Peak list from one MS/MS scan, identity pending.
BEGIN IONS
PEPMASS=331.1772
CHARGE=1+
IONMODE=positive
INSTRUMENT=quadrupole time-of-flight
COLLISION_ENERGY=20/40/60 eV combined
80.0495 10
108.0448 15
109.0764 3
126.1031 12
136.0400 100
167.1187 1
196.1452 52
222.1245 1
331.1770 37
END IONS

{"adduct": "[M+H]+", "formula": "C17H22N4O3", "smiles": "Cc1ccc(C(=O)N2CCCC(c3noc(C(C)C)n3)C2)c(=O)[nH]1", "name": "6-methyl-3-{3-[5-(propan-2-yl)-1,2,4-oxadiazol-3-yl]piperidine-1-carbonyl}-1,2-dihydropyridin-2-one"}
